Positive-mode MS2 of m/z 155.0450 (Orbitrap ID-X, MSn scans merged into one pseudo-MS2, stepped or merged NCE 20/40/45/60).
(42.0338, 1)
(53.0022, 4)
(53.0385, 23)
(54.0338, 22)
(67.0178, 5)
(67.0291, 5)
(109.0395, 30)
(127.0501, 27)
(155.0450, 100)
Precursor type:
[M+H]+
Q: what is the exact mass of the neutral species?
154.0378
Identify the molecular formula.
C6H6N2O3
Annotate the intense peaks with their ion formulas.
127.0501 C5H7N2O2+, 109.0395 C5H5N2O+, 67.0291 C3H3N2+
Which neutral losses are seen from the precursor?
CO (carbon monoxide) to 127.0501, CH2O2 (formic acid (or H2O + CO)) to 109.0395
In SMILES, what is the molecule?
Cc1cc(=O)c(C(=O)O)n[nH]1
